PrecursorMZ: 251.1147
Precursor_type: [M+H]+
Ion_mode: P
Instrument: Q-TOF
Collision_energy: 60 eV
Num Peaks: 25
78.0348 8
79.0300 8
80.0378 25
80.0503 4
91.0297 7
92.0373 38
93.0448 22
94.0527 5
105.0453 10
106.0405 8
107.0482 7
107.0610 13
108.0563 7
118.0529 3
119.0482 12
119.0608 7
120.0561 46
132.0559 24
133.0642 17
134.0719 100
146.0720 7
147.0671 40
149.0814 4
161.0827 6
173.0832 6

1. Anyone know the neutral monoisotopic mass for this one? 250.1066
2. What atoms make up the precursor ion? C11H15N4O3+
3. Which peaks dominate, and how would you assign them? 173.0832 C9H9N4+; 161.0827 C8H9N4+; 149.0814 C7H9N4+; 147.0671 C7H7N4+; 146.0720 C8H8N3+; 134.0719 C7H8N3+; 132.0559 C7H6N3+; 120.0561 C6H6N3+
4. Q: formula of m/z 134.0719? C7H8N3+
5. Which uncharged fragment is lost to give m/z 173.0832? C2H6O3
6. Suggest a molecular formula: C11H14N4O3
7. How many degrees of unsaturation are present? 7
8. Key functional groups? carboxylic acid, alcohol, aniline nitrogen, pyrazole
9. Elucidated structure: Cc1cc2c(NCC(C)(O)C(=O)O)nccn2n1
